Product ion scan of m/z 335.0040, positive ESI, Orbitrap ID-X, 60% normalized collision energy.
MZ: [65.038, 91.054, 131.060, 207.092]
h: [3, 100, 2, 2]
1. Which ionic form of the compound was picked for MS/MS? [M+H]+
2. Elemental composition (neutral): C14H11IN2
3. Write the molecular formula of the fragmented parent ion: C14H12IN2+
